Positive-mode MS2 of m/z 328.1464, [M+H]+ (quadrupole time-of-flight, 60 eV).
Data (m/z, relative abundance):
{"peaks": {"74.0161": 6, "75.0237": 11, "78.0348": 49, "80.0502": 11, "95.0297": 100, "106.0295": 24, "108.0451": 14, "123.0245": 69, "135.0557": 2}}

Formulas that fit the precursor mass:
C10H25N5O3S2 (-2.3 ppm), C18H18FN3O2 (+2.5 ppm), C15H22ClF4N (+4.4 ppm), C12H20F3N3O4 (-4.5 ppm); 44 CHNOPSFCl formulas within 10 ppm
Predicted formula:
C18H18FN3O2
State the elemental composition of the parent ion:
C18H19FN3O2+
Write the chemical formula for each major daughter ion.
123.0245 C7H4FO+; 95.0297 C6H4F+
Which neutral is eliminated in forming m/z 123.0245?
C11H15N3O
Anyone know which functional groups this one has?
amide; benzene ring; pyridine; piperidine; aryl fluoride
Propose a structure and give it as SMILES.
O=C(NC1CCN(C(=O)c2cccnc2)CC1)c1ccc(F)cc1
